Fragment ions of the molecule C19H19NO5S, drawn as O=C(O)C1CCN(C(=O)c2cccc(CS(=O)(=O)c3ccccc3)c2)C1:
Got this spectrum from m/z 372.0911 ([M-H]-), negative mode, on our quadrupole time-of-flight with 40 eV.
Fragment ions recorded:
strong (>30%): 141.001 [C6H5O2S-]
medium (5-30%): 328.101 [C18H18NO3S-] 188.108 [C12H14NO-] 187.099 165.070 133.053 119.050 [C8H7O-]
weak (<5%): 372.092 [C19H18NO5S-] 274.055 [C14H12NO3S-] 274.045 264.138 231.092 213.038 [C13H9OS-] 167.088
